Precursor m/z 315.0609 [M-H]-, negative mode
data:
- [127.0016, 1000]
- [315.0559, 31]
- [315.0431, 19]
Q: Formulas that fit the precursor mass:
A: C16H13FN2O2S (0.0 ppm), C16H10F6 (-1.6 ppm), C24H9F (-2.1 ppm), C10H16Cl2F2N4O (+4.0 ppm); 37 CHNOPSFCl formulas within 5 ppm
Q: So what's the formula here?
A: C16H13FN2O2S
Q: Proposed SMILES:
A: O=c1[nH]c2ccccc2c(=O)n1CCSc1ccc(F)cc1
Q: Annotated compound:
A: 3-{2-[(4-fluorophenyl)sulfanyl]ethyl}-2,4(1H,3H)-quinazolinedione
Q: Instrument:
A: Orbitrap ID-X
Q: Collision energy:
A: NCE 20/30/60 merged
